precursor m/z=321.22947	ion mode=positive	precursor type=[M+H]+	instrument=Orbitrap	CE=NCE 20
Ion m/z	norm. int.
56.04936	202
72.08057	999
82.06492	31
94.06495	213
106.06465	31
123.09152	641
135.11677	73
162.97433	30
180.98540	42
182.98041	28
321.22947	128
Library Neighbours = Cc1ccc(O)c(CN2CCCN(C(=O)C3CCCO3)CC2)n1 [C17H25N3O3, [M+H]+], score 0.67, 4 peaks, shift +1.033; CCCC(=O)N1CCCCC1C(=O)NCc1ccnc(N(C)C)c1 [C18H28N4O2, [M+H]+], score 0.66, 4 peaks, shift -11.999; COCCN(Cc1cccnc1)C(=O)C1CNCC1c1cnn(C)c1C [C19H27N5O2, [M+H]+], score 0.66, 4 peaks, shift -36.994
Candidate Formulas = C14H29FN4O3 (-0.5 ppm), C16H33ClN2O2 (-2.7 ppm), C17H28N4O2 (+3.0 ppm); 6 CHNOPSFCl formulas within 5 ppm
Formula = C17H28N4O2
Precursor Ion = C17H29N4O2+
Smiles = n1(C2CN(C(=O)CCCC3CCCCC3)C2)cc(C(C)O)nn1
